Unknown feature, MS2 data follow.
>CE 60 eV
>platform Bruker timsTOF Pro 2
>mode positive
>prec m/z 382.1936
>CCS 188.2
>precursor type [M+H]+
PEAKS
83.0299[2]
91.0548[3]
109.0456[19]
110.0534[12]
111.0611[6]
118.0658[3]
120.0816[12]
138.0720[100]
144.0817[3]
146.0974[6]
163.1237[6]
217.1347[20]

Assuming [M+H]+, what neutral mass results? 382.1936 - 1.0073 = 381.1863 Da.
61 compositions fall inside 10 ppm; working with C22H24FN3O2 (+2.8 ppm; RDBE 12).
Working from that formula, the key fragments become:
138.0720 C8H9FN+, loss of C14H16N2O2
111.0611 C7H8F+, loss of C15H17N3O2
110.0534 C7H7F+, loss of C15H18N3O2
109.0456 C7H6F+, loss of C15H19N3O2; fluorobenzyl
Cleavage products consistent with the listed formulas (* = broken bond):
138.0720 *CN(*)c1ccc(F)c(C)c1
111.0611 *c1ccc(F)c(C)c1
110.0534 *c1ccc(F)c(C)c1
109.0456 *c1ccc(F)c(C)c1
The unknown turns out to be 1-(4-fluoro-3-methylphenyl)-4-[4-(pyridin-4-yl)piperidine-1-carbonyl]pyrrolidin-2-one; its formula is C22H24FN3O2 and its SMILES is Cc1cc(N2CC(C(=O)N3CCC(c4ccncc4)CC3)CC2=O)ccc1F.
